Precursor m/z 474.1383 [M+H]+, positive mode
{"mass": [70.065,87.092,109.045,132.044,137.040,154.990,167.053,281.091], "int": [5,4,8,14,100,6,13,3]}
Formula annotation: C27H21ClFN3O2. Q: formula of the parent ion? C27H22ClFN3O2+. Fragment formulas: 137.040 C8H6FO+, 132.044 C8H6NO+, 109.045 C7H6F+. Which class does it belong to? Anilides. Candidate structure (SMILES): Cc1ccc(F)cc1C(=O)Nc1ccc(C(=O)N2Cc3cccn3Cc3ccccc32)c(Cl)c1. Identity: Lixivaptan. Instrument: Orbitrap ID-X. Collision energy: 60% (normalized).
